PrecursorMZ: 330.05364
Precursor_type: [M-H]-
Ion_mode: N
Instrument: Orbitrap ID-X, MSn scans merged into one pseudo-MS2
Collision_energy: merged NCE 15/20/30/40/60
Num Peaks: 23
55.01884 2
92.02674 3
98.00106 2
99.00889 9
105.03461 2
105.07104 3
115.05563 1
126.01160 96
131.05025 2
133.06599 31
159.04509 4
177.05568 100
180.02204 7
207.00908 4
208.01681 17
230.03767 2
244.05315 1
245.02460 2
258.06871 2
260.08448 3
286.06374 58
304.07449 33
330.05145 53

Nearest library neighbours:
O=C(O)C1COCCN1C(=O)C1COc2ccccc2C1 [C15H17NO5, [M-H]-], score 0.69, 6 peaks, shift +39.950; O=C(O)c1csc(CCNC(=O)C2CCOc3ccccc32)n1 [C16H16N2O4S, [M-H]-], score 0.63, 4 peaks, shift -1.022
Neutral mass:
331.0611
Formula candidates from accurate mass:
C17H14ClNO4 (-0.7 ppm), C16H6FN7O (-2.6 ppm), C13H15FNO6P (-3.6 ppm); 42 CHNOPSFCl formulas within 5 ppm
Which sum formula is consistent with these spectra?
C17H14ClNO4
Which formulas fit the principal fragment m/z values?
286.06374 C16H13ClNO2-, 133.06599 C9H9O-, 126.01160 C6H5ClN-
Top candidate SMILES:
O=C(O)c1cc(N2C(=O)C3C4C=CC(CC4)C3C2=O)ccc1Cl
